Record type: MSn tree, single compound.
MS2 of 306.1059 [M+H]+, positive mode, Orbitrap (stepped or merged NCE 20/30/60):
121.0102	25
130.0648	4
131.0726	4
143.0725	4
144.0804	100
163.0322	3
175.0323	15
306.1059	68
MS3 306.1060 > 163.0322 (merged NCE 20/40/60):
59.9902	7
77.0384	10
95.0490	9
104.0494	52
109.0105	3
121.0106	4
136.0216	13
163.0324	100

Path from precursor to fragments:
C18H16N3S+ -(C10H9N)-> C8H7N2S+
Formula: C18H15N3S. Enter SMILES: Cc1cc2ccccc2n1Cc1nnc(-c2ccccc2)s1. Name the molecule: 2-methyl-1-[(5-phenyl-1,3,4-thiadiazol-2-yl)methyl]-1H-indole.
